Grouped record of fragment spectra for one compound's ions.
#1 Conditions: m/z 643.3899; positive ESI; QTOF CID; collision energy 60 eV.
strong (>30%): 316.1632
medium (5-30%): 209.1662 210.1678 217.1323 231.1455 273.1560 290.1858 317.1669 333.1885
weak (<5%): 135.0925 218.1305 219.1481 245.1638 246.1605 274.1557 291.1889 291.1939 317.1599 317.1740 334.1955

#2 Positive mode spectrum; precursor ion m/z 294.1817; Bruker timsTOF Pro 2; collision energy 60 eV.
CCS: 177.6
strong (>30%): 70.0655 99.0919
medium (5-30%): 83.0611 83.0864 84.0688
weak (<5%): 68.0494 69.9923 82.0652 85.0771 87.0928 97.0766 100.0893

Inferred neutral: 310.2003 from 643.3899 as [2M+Na]+, 310.2010 from 294.1817 as [M+H-NH3]+
Q: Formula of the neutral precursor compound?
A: C15H26N4O3
Q: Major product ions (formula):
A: from the [2M+Na]+ precursor, 316.1632 C15H23N3NaO3+; 218.1305 C12H16N3O+; 217.1323 C13H17N2O+; 209.1662 C12H21N2O+
Q: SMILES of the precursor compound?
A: C1CN(C(=O)CC2CCCC2)CCN1CCC(=O)NC(N)=O
Q: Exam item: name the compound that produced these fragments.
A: {3-[4-(2-cyclopentylacetyl)piperazin-1-yl]propanoyl}urea
